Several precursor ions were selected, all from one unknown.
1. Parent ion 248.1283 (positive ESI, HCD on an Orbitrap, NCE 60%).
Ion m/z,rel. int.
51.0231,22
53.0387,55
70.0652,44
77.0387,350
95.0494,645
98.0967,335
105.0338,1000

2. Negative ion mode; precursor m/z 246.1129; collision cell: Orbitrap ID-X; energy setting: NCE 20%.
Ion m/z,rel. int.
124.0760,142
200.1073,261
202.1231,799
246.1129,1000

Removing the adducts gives 247.1210 from 248.1283 as [M+H]+, 247.1202 from 246.1129 as [M-H]-.
1. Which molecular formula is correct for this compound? C14H17NO3
2. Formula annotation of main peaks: from the [M+H]+ precursor, 105.0338 C7H5O+; 98.0967 C6H12N+; 95.0494 C6H7O+; 77.0387 C6H5+; 53.0387 C4H5+
3. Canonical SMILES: C1(C)(C(=O)O)CCCCN1C(=O)c1ccccc1
